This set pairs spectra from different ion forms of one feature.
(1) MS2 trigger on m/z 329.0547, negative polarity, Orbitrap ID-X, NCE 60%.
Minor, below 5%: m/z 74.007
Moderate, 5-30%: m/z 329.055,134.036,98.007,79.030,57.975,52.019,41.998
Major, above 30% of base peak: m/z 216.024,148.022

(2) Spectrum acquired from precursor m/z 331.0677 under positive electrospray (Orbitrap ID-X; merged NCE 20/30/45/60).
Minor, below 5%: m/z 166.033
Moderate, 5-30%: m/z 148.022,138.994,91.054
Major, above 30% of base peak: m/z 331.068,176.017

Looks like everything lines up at 330.0620 from 329.0547 as [M-H]-; 330.0604 from 331.0677 as [M+H]+ neutral.
FORMULA	C15H14N4OS2
FRAGMENTS	from the [M+H]+ precursor, 176.017 C9H6NOS+, 148.022 C8H6NS+
SMILES	Cc1nc2ccc(C(=O)Nc3c4c(nn3C)CSC4)cc2s1
